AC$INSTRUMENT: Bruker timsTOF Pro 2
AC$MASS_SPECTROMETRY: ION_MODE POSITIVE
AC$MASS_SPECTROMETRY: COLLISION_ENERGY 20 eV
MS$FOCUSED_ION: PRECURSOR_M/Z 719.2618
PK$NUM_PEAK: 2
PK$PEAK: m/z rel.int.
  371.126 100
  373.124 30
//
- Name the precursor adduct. [2M+Na]+
- Monoisotopic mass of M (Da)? 348.1353
- Which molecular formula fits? C17H21ClN4O2
- Calc. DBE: 9
